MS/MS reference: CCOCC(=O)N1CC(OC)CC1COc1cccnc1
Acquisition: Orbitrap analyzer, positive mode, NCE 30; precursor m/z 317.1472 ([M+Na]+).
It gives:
(57.0698,22) C4H9+
(82.0646,33) C5H8N+
(83.0487,49) C5H7O+
(114.0163,37)
(124.0753,100) C7H10NO+
(149.0119,49)
(177.0269,95)
(317.1467,75) C15H22N2NaO4+
